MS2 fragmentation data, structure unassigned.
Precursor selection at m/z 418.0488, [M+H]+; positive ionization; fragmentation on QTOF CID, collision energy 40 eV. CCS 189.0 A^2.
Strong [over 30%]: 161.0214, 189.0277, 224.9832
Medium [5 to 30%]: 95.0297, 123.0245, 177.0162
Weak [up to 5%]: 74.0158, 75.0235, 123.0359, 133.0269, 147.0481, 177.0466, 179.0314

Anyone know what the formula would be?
C16H11F4N3O4S
Annotation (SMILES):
O=S(=O)(NCc1noc(-c2cccc(F)c2)n1)c1ccc(OC(F)(F)F)cc1
Proposed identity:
N-{[5-(3-fluorophenyl)-1,2,4-oxadiazol-3-yl]methyl}-4-(trifluoromethoxy)benzene-1-sulfonamide
